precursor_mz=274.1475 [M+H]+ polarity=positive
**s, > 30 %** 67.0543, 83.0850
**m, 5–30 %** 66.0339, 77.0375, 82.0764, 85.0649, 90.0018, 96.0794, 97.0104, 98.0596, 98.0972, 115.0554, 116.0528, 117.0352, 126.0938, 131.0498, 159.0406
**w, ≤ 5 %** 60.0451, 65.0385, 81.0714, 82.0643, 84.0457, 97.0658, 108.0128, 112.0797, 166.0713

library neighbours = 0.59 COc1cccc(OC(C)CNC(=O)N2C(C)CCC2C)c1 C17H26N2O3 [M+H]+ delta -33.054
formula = C13H23NO3S
smiles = C1(C)OCCC1S(=O)CC(=O)NC1CCCCC1
name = N-cyclohexyl-2-[(2-methyloxolan-3-yl)sulfinyl]acetamide
instrument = Bruker timsTOF Pro 2
collision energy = 60 eV
ccs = 163.7
